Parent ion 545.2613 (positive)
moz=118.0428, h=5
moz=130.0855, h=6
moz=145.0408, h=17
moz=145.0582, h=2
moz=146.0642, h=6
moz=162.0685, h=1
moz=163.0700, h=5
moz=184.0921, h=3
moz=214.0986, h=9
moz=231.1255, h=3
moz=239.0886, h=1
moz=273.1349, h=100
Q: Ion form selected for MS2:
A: [2M+H]+
Q: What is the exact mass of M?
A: 272.1273
Q: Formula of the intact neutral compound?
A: C14H16N4O2
Q: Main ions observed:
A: 273.1349 C14H17N4O2+; 214.0986 C12H12N3O+; 145.0408 C8H5N2O+
Q: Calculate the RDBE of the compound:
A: 9
Q: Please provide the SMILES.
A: CC(=O)N1CC(C)(NC(=O)c2cc3cccn3cn2)C1
Q: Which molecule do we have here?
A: N-(1-acetyl-3-methylazetidin-3-yl)pyrrolo[1,2-c]pyrimidine-3-carboxamide
Q: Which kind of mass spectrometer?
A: Bruker timsTOF Pro 2
Q: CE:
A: stepped 20/40/60 eV
Q: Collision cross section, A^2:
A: 223.0
